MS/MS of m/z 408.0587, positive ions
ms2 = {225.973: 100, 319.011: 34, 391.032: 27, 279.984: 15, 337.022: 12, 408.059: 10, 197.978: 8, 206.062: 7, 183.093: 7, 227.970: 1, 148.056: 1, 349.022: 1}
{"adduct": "[M+H]+", "neutral_mass": "407.0507", "candidate_formulas": "C18H15ClFN3O3S (+1.9 ppm), C9H16F6N3O4PS (+2.7 ppm), C18H15ClF5NS (-4.8 ppm), C22H15ClNO3P (+8.9 ppm); 231 CHNOPSFCl formulas within 10 ppm", "formula": "C18H15ClFN3O3S", "smiles": "NC(=O)CCN(C(=O)CSc1nc2cc(Cl)ccc2o1)c1ccc(F)cc1", "instrument": "Bruker timsTOF Pro 2", "collision_energy": "20 eV", "ccs": "189.2"}
